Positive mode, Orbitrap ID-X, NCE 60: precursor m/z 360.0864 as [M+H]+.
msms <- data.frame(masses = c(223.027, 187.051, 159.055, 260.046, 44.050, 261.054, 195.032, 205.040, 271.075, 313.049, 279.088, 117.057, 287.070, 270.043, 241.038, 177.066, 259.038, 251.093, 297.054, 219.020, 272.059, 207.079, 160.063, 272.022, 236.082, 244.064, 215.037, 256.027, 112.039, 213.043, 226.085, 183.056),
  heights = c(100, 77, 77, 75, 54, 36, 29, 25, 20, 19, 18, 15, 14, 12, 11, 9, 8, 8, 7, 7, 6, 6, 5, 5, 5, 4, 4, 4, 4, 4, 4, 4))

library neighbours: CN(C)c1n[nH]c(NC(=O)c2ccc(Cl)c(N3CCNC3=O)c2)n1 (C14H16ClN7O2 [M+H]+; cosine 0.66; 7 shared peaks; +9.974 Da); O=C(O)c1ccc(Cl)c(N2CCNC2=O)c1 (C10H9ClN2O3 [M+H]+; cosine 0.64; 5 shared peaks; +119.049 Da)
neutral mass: 359.0785
formula: C16H14ClN5O3
rdbe: 12
groups: amide; urea; benzene ring; pyridine; aryl chloride
smiles: NC(=O)c1ccc(NC(=O)c2ccc(Cl)c(N3CCNC3=O)c2)cn1
name: 5-[4-chloro-3-(2-oxoimidazolidin-1-yl)benzamido]pyridine-2-carboxamide
